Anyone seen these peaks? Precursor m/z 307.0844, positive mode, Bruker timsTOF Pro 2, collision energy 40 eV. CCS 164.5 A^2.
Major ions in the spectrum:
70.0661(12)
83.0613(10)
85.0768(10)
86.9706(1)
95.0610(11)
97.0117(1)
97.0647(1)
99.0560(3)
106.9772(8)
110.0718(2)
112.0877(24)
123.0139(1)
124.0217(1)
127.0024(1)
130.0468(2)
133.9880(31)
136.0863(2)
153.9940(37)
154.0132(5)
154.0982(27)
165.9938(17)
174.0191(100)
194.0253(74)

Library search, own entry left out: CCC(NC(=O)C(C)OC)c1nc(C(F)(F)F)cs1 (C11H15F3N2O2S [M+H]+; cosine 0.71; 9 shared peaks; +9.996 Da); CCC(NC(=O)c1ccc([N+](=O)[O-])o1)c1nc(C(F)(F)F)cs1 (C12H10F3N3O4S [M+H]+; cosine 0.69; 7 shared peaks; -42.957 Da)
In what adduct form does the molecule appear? [M+H]+
Which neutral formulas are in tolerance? C15H15ClN2O3 (0.0 ppm), C11H13F3N4OS (+3.0 ppm), C13H19FO3S2 (+3.8 ppm); 65 CHNOPSFCl formulas within 10 ppm
Determine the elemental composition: C11H13F3N4OS
Annotation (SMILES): CCC(NCc1noc(C)n1)c1nc(C(F)(F)F)cs1
Compound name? [(5-methyl-1,2,4-oxadiazol-3-yl)methyl]({1-[4-(trifluoromethyl)-1,3-thiazol-2-yl]propyl})amine
